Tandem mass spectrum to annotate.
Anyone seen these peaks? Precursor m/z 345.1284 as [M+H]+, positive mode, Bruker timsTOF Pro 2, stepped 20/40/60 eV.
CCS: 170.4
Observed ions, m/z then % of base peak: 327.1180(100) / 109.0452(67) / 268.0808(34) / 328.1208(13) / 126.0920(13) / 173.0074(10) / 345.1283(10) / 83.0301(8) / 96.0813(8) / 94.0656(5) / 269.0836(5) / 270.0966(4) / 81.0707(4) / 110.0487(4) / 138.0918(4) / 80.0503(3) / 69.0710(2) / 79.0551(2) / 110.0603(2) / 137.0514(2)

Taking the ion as [M+H]+, the neutral mass is 345.1284 - 1.0073 = 344.1211 Da.
80 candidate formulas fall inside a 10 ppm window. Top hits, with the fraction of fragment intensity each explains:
C13H15F3N6O2 +0.8 ppm, 95%
C15H21FN2O4S +1.5 ppm, 95%
C16H14F2N6O +4.1 ppm, 95%
Fragment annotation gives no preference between C15H21FN2O4S and C13H15F3N6O2; C15H21FN2O4S is the formula (+1.5 ppm, RDBE 6).
Diagnostic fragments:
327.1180 C15H20FN2O3S+, loss of water (H2O)
268.0808 C13H15FNO2S+, loss of C2H7NO2
173.0074 C7H6FO2S+, loss of C8H16N2O2
126.0920 C7H12NO+, loss of C8H10FNO3S
109.0452 C7H6F+, loss of C8H16N2O4S; fluorobenzyl
96.0813 C6H10N+, loss of C9H12FNO4S
94.0656 C6H8N+, loss of C9H14FNO4S
Suggested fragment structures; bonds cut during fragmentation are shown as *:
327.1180 *C1(CC(=O)NC)CCCN(S(=O)(=O)c2cccc(F)c2C)C1
268.0808 *CC1(*)CCCN(S(=O)(=O)c2cccc(F)c2C)C1
173.0074 *S(=O)(=O)c1cccc(F)c1C
109.0452 *c1cccc(F)c1C
Best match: 2-[1-(3-fluoro-2-methylbenzenesulfonyl)-3-hydroxypiperidin-3-yl]-N-methylacetamide (C15H21FN2O4S), SMILES CNC(=O)CC1(O)CCCN(S(=O)(=O)c2cccc(F)c2C)C1
